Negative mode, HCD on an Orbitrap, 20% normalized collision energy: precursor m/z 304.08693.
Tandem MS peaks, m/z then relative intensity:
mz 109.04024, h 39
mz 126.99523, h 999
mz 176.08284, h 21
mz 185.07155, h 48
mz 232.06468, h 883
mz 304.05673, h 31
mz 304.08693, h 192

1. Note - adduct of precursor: [M-H]-
2. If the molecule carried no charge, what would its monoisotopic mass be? 305.0931
3. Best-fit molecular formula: C15H16ClN3O2
4. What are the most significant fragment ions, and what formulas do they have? 232.06468 C12H11ClN3-; 126.99523 C6H4ClO-
5. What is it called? 2-(3-chlorophenoxy)-N-[(6-methylpyrimidin-4-yl)methyl]propanamide
6. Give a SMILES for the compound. Cc1cc(CNC(=O)C(C)Oc2cccc(Cl)c2)ncn1
